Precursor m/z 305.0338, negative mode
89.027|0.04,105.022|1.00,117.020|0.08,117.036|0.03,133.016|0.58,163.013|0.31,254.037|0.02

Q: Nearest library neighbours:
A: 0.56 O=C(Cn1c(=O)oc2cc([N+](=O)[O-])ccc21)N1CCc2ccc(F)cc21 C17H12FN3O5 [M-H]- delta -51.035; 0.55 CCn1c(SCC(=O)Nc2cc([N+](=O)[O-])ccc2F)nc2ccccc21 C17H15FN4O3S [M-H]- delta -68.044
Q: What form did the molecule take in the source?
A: [M-H]-
Q: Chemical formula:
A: C14H11ClN2O4
Q: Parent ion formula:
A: C14H10ClN2O4-
Q: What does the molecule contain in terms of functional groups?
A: amide; methoxy; nitro; benzene ring; aryl chloride
Q: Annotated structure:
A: COc1cccc(Cl)c1C(=O)Nc1ccc([N+](=O)[O-])cc1
Q: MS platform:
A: Bruker timsTOF Pro 2
Q: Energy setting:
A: 40 eV
Q: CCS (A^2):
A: 166.5
